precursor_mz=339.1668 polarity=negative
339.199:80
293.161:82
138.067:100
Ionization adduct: [M+HCOO]-
Neutral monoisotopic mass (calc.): 294.1692
What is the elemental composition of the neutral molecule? C14H22N4O3
What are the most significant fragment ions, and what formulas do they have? 293.161 C14H21N4O3-; 138.067 C6H8N3O-
Q: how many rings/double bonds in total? 6
Which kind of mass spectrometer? Orbitrap ID-X
Energy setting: 20% (normalized)
